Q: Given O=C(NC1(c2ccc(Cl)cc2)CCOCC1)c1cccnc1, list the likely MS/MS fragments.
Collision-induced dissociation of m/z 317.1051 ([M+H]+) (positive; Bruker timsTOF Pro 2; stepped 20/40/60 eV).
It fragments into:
78.034 / 11 = C5H4N+
80.050 / 28 = C5H6N+
96.045 / 3 = C5H6NO+
106.029 / 3 = C6H4NO+
123.056 / 100 = C6H7N2O+
317.106 / 34 = C17H18ClN2O2+
CCS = 183.9
